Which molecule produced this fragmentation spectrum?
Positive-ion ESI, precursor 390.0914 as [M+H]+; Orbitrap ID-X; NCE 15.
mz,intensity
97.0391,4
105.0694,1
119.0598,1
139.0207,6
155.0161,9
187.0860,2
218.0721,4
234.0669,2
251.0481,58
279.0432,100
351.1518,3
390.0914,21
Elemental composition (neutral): C18H16FN3O4S. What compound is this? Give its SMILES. Cc1ccc(S(=O)(=O)n2ccn(CC(=O)Nc3cccc(F)c3)c2=O)cc1.
